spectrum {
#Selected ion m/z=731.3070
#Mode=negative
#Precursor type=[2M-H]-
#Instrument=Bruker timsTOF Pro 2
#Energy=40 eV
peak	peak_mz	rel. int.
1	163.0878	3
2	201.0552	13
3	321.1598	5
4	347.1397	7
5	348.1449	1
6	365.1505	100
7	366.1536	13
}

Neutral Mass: 366.1580
Formula: C21H22N2O4
Precursor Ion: C42H43N4O8-
Smiles: CC(=O)N(C)c1cccc(NC(=O)CC2(C(=O)O)Cc3ccccc3C2)c1
